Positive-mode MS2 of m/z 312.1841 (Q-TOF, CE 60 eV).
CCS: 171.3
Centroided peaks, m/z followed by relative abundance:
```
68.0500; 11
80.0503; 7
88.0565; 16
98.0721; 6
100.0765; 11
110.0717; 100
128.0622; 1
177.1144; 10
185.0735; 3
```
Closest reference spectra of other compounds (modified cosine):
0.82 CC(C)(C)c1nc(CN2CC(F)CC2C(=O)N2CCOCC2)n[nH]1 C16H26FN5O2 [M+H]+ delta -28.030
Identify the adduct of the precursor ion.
[M+H]+
What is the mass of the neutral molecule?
311.1758
Best-fit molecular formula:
C14H22FN5O2
Which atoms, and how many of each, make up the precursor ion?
C14H23FN5O2+
Which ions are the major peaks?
110.0717 C5H8N3+, 100.0765 C5H10NO+, 98.0721 C4H8N3+, 88.0565 C4H7FN+, 68.0500 C4H6N+
What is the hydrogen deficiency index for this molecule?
6
What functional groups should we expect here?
amide, tertiary amine, morpholine, pyrrolidine
2D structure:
CCc1nc(CN2CC(F)CC2C(=O)N2CCOCC2)n[nH]1
